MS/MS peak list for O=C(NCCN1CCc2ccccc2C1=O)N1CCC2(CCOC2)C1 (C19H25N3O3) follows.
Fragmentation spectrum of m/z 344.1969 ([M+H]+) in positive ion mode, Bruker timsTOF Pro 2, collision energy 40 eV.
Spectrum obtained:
up to 5%: 173.1087, 146.0607, 131.0496, 130.0658
5 to 30%: 217.0979, 197.1293, 128.1078
over 30%: 174.0922
Ion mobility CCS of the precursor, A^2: 188.1
